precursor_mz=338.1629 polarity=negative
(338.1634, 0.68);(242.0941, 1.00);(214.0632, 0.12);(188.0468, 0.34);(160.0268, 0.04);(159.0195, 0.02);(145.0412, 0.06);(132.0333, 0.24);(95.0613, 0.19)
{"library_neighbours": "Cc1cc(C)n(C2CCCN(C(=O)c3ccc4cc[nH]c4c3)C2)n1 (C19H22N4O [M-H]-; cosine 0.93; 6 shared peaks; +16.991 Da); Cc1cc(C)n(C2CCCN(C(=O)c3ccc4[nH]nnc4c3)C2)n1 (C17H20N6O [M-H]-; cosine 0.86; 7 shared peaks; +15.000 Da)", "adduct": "[M-H]-", "neutral_mass": "339.1695", "formula": "C18H21N5O2", "precursor_ion": "C18H20N5O2-", "rdbe": "11", "smiles": "Cc1cc(C)n(C2CCCN(C(=O)c3ccc4[nH]c(=O)[nH]c4c3)C2)n1", "instrument": "Bruker timsTOF Pro 2", "collision_energy": "40 eV", "ccs": "190.3"}
